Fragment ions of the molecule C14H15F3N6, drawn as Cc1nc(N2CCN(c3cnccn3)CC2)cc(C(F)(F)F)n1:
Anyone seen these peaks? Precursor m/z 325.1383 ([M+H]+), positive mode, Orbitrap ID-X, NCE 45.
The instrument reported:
Peak m/z = 97.0393,122.0709,143.0412,148.0866,149.0819,158.0597,163.0474,177.0632,202.0784,204.0742,230.0901,325.1384
rel_int = 2,22,2,100,11,3,5,7,6,80,2,21
annotation = -,C6H8N3+,C6H5F2N2+,C8H10N3+,C7H9N4+,-,C6H6F3N2+,-,-,C8H9F3N3+,C10H11F3N3+,C14H16F3N6+
